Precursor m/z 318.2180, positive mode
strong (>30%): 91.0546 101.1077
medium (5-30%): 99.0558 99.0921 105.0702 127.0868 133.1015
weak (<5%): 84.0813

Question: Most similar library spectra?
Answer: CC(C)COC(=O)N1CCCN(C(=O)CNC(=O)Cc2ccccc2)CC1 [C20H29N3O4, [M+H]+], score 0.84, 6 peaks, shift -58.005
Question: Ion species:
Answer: [M+H]+
Question: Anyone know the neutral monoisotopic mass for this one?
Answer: 317.2103
Question: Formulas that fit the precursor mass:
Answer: C18H27N3O2 (+1.2 ppm), C8H25F2N9O2 (+2.5 ppm), C16H32NO3P (-4.0 ppm); 12 CHNOPSFCl formulas within 10 ppm
Question: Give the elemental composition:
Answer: C18H27N3O2
Question: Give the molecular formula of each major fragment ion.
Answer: 133.1015 C10H13+; 101.1077 C5H13N2+; 91.0546 C7H7+
Question: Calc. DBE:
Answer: 7
Question: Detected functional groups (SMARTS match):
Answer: amide, urea, benzene ring
Question: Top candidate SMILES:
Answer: CC(C)C(CC(=O)N1CCCN(C(N)=O)CC1)c1ccccc1
Question: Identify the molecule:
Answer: 4-(4-methyl-3-phenylpentanoyl)-1,4-diazepane-1-carboxamide
Question: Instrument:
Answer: Bruker timsTOF Pro 2
Question: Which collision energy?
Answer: 40 eV
Question: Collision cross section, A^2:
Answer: 172.4
